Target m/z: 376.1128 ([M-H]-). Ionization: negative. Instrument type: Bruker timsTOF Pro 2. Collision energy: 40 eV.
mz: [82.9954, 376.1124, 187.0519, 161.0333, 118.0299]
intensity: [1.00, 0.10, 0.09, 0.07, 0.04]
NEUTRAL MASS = 377.1198
CANDIDATE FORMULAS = C12H21FN7O2PS (+0.4 ppm), C21H19N3O2S (+0.7 ppm), C23H20ClNO2 (+4.8 ppm); 118 CHNOPSFCl formulas within 10 ppm
FORMULA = C21H19N3O2S
FRAGMENTS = 187.0519 C10H7N2O2-; 118.0299 C7H4NO-; 82.9954 C4H3S-
NAME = N-{4-[2-(pyridin-3-yl)pyrrolidine-1-carbonyl]phenyl}thiophene-2-carboxamide
SMILES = O=C(Nc1ccc(C(=O)N2CCCC2c2cccnc2)cc1)c1cccs1
